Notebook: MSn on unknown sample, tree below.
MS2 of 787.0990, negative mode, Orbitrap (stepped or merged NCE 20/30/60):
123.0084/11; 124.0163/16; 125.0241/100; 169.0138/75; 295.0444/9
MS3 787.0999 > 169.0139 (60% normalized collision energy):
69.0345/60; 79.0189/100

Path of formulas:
C34H27O22- -(C27H22O17)-> C7H5O5-
Question: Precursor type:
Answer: [M-H]-
Question: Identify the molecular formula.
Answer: C34H28O22
Question: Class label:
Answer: Tannins
Question: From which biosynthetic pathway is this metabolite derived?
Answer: Shikimates and Phenylpropanoids; Phenolic acids (C6-C1); Gallotannins
Question: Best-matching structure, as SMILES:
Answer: O=C(OCC1OC(OC(=O)c2cc(O)c(O)c(O)c2)C(OC(=O)c2cc(O)c(O)c(O)c2)C(O)C1OC(=O)c1cc(O)c(O)c(O)c1)c1cc(O)c(O)c(O)c1
Question: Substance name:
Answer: 1,2,4,6-tetragalloylglucose
